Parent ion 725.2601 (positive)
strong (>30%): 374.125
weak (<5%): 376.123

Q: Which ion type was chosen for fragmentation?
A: [2M+Na]+
Q: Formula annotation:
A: C17H22ClN3O3
Q: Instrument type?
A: Bruker timsTOF Pro 2
Q: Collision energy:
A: 60 eV
Q: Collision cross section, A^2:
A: 254.6
